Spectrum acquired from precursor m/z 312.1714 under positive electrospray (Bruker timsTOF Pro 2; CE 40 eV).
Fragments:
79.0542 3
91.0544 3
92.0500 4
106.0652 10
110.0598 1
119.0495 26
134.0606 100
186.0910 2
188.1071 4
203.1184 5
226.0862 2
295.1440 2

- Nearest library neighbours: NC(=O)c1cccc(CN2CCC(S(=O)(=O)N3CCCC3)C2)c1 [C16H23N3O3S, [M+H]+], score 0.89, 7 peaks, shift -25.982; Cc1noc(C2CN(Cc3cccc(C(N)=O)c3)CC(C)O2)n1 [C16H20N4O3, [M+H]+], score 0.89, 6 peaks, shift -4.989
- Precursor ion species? [M+H]+
- Which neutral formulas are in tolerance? C12H27Cl2N5 (-0.7 ppm), C15H22FN3O3 (-1.3 ppm), C18H21N3O2 (+2.4 ppm), C10H26ClN7S (-5.7 ppm), C13H27FNO4P (-6.6 ppm); 24 CHNOPSFCl formulas within 10 ppm
- Which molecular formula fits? C18H21N3O2
- Name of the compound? 3-({[(2R,3S)-2-(pyridin-4-yl)oxan-3-yl]amino}methyl)benzamide
- SMILES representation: NC(=O)c1cccc(CNC2CCCOC2c2ccncc2)c1
